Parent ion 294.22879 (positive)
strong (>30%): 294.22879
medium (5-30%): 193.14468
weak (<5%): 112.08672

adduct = [M+H]+
candidate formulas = C15H27N5O (-0.2 ppm), C12H28FN5O2 (-4.1 ppm), C14H31NO5 (+4.4 ppm)
formula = C15H27N5O
precursor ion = C15H28N5O+
smiles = CCN(CC)C(=O)CN1CCN(c2nccn2CC)CC1
instrument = Orbitrap ID-X
collision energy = NCE 20%
